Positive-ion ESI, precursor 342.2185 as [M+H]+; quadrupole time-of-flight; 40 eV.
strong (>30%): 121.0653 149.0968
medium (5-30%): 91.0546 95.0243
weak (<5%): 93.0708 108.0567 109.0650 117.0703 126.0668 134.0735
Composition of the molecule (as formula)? C20H27N3O2. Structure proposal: COc1ccc(CC(C)N(C)C(=O)c2ccnn2C2CCCC2)cc1.
